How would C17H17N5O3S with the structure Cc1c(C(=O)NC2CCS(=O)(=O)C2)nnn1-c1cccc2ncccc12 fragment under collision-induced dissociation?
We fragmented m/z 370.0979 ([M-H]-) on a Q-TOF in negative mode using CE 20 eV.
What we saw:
peaks = [(181.078,100),(196.087,2),(209.084,58),(223.075,17),(252.089,51),(370.100,95)]
Collision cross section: 189.3
